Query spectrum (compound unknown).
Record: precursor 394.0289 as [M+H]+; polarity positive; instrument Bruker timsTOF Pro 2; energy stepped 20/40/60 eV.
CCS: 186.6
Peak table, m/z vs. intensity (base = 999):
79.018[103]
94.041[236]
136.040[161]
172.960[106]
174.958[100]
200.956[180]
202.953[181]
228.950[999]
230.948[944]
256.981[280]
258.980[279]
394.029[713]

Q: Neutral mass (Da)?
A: 393.0212
Q: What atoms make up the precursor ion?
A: C17H17BrNO5+
Q: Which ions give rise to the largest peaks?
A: 256.981 C10H10BrO3+, 228.950 C8H6BrO3+, 94.041 C6H6O+
Q: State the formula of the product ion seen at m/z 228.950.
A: C8H6BrO3+
Q: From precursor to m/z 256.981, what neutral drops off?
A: C7H7NO2
Q: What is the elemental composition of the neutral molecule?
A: C17H16BrNO5
Q: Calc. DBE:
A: 10
Q: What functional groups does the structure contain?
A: amide; methoxy; benzene ring; aryl bromide
Q: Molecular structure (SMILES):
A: CCOc1c(Br)cc(C(=O)Nc2ccc3c(c2)OCO3)cc1OC
